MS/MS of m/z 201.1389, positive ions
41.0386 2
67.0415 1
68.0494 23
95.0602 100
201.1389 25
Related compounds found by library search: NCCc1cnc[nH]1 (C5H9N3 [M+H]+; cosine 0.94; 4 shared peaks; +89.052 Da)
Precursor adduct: [M+H]+
MolecularFormula: C13H16N2
Candidate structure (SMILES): Cc1cccc(C(C)c2cnc[nH]2)c1C
Compound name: 4-[(1S)-1-(2,3-dimethylphenyl)ethyl]-1H-imidazole
Instrument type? Orbitrap ID-X
Energy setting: merged NCE 20/30/60
